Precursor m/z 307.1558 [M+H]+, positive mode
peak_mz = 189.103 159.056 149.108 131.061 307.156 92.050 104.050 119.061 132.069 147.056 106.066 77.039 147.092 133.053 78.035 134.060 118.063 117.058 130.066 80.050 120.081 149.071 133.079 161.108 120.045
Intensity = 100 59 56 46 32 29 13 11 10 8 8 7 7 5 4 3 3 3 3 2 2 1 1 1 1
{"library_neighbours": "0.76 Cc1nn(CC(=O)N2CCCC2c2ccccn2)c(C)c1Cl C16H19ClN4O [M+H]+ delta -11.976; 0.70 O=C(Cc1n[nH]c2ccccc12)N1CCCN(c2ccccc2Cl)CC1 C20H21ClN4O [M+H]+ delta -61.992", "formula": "C18H18N4O", "smiles": "O=C(Cn1cnc2ccccc21)N(Cc1ccccn1)C1CC1", "instrument": "Bruker timsTOF Pro 2", "collision_energy": "20/40/60 eV combined", "ccs": "173.8"}
